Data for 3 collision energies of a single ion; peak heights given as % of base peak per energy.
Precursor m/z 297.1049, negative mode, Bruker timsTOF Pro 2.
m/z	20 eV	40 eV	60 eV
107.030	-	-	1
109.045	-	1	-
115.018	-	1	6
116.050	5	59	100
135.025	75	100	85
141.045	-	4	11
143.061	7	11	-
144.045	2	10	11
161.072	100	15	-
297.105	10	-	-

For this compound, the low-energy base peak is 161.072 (C9H9N2O-) and the high-energy base peak is 116.050 (C8H6N-).
{"adduct": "[M-H]-", "fragments": "161.072 C9H9N2O-; 144.045 C9H6NO-; 143.061 C9H7N2-; 141.045 C9H5N2-; 135.025 C8H4FO-; 116.050 C8H6N-", "formula": "C17H15FN2O2", "smiles": "NC(=O)C1Cc2ccccc2N1C(=O)Cc1ccc(F)cc1"}
